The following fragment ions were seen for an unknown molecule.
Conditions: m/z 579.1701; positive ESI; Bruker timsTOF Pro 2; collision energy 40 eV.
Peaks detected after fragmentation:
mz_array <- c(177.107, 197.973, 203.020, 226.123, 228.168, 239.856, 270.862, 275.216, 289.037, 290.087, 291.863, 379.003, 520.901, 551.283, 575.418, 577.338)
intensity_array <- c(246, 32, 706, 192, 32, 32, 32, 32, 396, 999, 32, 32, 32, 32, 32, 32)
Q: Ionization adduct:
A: [2M+H]+
Q: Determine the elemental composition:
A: C12H19NO3S2
Q: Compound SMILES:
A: CC1(O)CN(S(=O)(=O)c2ccc(C(C)(C)C)s2)C1
Q: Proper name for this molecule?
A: 1-[(5-tert-butylthiophen-2-yl)sulfonyl]-3-methylazetidin-3-ol
